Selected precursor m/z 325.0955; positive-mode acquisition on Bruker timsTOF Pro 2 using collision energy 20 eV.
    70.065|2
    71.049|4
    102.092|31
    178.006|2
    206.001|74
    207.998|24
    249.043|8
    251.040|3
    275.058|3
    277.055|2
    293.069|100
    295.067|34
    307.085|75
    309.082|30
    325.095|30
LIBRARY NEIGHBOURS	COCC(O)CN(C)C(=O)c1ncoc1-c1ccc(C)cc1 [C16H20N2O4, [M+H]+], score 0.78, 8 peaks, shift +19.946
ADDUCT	[M+H]+
CANDIDATE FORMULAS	C15H17ClN2O4 (+1.7 ppm), C13H16N4O4S (-3.1 ppm), C9H18F2O10 (+4.4 ppm), C13H14ClFN6O (-6.0 ppm), C14H14F2N4OS (+8.0 ppm); 73 CHNOPSFCl formulas within 10 ppm
FORMULA	C15H17ClN2O4
RDBE	8
SMILES	COCC(O)CN(C)C(=O)c1ncoc1-c1ccccc1Cl
